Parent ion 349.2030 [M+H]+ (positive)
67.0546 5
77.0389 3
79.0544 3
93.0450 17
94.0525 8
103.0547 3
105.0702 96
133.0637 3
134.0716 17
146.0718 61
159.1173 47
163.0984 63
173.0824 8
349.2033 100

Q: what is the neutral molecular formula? C21H24N4O
Major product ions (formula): 163.0984 C8H11N4+, 159.1173 C12H15+, 146.0718 C8H8N3+, 134.0716 C7H8N3+, 105.0702 C8H9+
Diagnostic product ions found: 77.0389 = phenyl
Inferred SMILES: Cc1cccc(C2(C(=O)NCCc3nnc4ccccn34)CCCC2)c1
MS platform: Bruker timsTOF Pro 2
Energy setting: stepped 20/40/60 eV
CCS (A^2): 178.2
